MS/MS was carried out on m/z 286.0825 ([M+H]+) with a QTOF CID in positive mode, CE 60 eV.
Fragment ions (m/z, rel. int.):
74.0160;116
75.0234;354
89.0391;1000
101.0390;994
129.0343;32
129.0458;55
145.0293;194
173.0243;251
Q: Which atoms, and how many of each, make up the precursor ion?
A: C14H12N3O4+
Q: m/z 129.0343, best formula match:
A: C9H5O+
Q: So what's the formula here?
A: C14H11N3O4
Q: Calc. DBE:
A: 11
Q: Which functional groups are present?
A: amide; benzene ring
Q: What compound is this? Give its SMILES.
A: c1cccc2cc(C(=O)Nc3nonc3CC)c(=O)oc12
